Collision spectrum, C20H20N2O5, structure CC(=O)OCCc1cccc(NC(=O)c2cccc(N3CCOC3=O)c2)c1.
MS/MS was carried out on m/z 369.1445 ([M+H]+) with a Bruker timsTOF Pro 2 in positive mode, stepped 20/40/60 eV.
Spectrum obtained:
77.038 = 3 = C6H5+, 79.054 = 3 = C6H7+, 91.054 = 17 = C7H7+, 106.065 = 10 = C7H8N+, 116.050 = 3 = C8H6N+, 117.058 = 7 = C8H7N+, 118.065 = 7 = C8H8N+, 128.050 = 3 = C9H6N+, 134.061 = 8 = C8H8NO+, 146.060 = 6 = C9H8NO+, 162.055 = 27 = C9H8NO2+, 164.070 = 5 = C9H10NO2+, 190.050 = 100 = C10H8NO3+, 291.112 = 3 = C18H15N2O2+, 309.124 = 52 = C18H17N2O3+, 327.135 = 59 = C18H19N2O4+, 329.046 = 4, 369.146 = 4 = C20H21N2O5+
CCS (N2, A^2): 188.8
